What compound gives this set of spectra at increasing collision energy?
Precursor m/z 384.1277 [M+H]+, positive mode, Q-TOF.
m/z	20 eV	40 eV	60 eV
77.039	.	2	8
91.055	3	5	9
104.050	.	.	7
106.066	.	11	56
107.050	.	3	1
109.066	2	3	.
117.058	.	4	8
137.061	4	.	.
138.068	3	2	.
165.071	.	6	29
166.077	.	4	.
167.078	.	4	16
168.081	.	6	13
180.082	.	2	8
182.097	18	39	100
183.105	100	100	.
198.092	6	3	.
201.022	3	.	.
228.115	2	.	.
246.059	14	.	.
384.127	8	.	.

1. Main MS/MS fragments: 246.059 C13H12NO2S+; 182.097 C13H12N+; 165.071 C13H9+; 106.066 C7H8N+
2. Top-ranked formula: C21H21NO4S
3. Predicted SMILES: COc1ccc(OC)c(S(=O)(=O)Nc2ccccc2Cc2ccccc2)c1
